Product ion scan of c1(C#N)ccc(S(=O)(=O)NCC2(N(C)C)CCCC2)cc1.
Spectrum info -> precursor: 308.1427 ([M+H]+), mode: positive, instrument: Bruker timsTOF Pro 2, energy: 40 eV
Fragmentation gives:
77.039 = 25
79.054 = 43
81.070 = 194
102.034 = 999
120.045 = 35
130.040 = 254
150.003 = 27
165.996 = 780
183.022 = 26
195.023 = 79
263.085 = 24
Ion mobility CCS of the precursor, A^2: 175.0
